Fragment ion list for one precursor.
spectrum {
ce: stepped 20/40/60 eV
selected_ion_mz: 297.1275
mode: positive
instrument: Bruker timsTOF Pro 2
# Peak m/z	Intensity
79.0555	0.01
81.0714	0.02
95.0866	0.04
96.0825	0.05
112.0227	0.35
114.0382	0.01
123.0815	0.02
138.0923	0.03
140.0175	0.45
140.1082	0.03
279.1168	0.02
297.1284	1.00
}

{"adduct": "[M+H]+", "formula": "C14H20N2O3S", "smiles": "CCc1ncc(C(=O)N2CCCC(CCC(=O)O)C2)s1"}
